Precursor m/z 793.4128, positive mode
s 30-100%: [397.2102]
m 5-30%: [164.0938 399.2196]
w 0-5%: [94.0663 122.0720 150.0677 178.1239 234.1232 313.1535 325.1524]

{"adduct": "[2M+H]+", "formula": "C19H24N8O2", "precursor_ion": "C38H49N16O4+", "fragments": "397.2102 C19H25N8O2+, 325.1524 C15H17N8O+, 164.0938 C7H10N5+", "smiles": "CCNc1cnc(-c2noc(C3CCc4nnn(C5CCOCC5)c4C3)n2)cn1", "instrument": "Bruker timsTOF Pro 2", "collision_energy": "stepped 20/40/60 eV", "ccs": "278.2"}
